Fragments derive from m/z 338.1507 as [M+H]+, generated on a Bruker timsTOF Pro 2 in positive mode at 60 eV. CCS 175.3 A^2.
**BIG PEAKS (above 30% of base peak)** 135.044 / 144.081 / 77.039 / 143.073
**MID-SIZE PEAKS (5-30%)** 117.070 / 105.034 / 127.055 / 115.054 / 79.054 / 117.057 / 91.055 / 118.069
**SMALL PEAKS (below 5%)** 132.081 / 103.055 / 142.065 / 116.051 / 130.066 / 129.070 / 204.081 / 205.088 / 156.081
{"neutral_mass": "337.1426", "precursor_ion": "C19H20N3O3+", "fragments": "144.081 C10H10N+, 143.073 C10H9N+, 135.044 C8H7O2+, 127.055 C10H7+, 115.054 C9H7+, 105.034 C7H5O+, 79.054 C6H7+, 77.039 C6H5+", "diagnostic_ions": "135.044 = methylenedioxybenzyl or methoxybenzoyl; 91.055 = benzyl/tropylium; 77.039 = phenyl", "formula": "C19H19N3O3", "rdbe": "12", "groups": "urea; benzene ring; indole", "smiles": "O=C(NCCc1c[nH]c2ccccc12)NCc1ccc2c(c1)OCO2", "name": "1-[(1,3-dioxaindan-5-yl)methyl]-3-[2-(1H-indol-3-yl)ethyl]urea"}
